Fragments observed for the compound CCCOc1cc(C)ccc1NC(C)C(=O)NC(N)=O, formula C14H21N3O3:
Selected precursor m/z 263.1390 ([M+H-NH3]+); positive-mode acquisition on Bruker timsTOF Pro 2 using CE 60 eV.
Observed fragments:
mz 77.0389 | intensity 0.330 | id C6H5+; mz 78.0466 | intensity 0.277 | id C6H6+; mz 79.0540 | intensity 0.109 | id C6H7+; mz 94.0656 | intensity 0.463 | id C6H8N+; mz 106.0656 | intensity 0.306 | id C7H8N+; mz 107.0493 | intensity 0.131 | id C7H7O+; mz 122.0605 | intensity 1.000 | id C7H8NO+; mz 134.0603 | intensity 0.190 | id C8H8NO+
